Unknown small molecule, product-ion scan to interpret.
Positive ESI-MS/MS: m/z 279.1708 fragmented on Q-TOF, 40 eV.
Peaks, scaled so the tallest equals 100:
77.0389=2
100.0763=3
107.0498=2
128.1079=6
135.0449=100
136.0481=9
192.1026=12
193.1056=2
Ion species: [M+H]+. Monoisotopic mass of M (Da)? 278.1630. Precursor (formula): C15H23N2O3+. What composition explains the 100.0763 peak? C5H10NO+. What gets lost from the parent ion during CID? C4H9NO (morpholine) to 192.1026. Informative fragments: 100.0763 = methylene-morpholinium; 77.0389 = phenyl. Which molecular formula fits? C15H22N2O3. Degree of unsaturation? 6. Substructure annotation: amide, phenol, tertiary amine, benzene ring, morpholine. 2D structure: c1cc(C)c(O)c(C(=O)NCCCN2CCOCC2)c1.
